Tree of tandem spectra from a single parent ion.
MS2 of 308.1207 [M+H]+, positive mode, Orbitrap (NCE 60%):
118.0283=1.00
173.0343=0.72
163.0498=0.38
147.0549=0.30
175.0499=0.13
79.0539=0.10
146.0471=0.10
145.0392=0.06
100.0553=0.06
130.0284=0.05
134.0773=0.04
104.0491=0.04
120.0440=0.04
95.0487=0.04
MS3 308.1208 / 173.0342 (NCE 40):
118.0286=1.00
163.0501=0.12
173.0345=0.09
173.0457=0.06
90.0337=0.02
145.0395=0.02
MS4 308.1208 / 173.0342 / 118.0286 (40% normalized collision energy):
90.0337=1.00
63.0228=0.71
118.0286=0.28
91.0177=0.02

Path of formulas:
C15H16F2N3O2+, minus C6H11F2N gives C9H5N2O2+, minus C2HNO gives C7H4NO+
formula	C15H15F2N3O2
smiles	O=C(c1ccc2c(=O)[nH]cnc2c1)N1CCC(C(F)F)CC1
